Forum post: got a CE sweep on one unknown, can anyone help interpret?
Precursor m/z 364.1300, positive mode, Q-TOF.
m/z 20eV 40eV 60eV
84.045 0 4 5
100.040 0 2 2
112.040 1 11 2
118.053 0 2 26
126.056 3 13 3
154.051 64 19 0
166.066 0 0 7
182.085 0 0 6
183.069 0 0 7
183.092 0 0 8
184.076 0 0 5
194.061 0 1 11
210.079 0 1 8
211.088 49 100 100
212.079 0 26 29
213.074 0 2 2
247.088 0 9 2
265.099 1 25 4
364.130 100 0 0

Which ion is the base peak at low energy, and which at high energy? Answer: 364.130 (C20H18N3O4+) and 211.088 (C13H11N2O+), respectively.
{"adduct": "[M+H]+", "formula": "C20H17N3O4", "smiles": "O=C(CCN1C(=O)CCC1=O)Nc1ccc(-c2nc3ccccc3o2)cc1"}
